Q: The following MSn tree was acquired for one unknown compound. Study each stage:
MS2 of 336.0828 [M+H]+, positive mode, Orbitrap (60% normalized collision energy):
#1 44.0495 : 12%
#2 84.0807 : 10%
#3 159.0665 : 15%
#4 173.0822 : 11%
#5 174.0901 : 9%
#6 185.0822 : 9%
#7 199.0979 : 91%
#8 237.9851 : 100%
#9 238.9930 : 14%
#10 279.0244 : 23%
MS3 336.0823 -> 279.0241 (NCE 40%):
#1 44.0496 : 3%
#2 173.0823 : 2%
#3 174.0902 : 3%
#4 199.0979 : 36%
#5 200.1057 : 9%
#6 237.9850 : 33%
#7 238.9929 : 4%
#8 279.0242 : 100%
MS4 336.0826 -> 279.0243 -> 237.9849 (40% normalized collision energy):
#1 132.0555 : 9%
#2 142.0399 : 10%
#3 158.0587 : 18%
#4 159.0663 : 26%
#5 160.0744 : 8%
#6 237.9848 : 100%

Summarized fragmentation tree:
C14H19BrN5+ -(C3H7N)-> C11H12BrN4+ -(C3H5)-> C8H7BrN4+
Formula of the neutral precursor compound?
C14H18BrN5
Proposed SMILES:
c1(N2CCN(C)CC2)ncnc2c1c(Br)cn2C1CC1
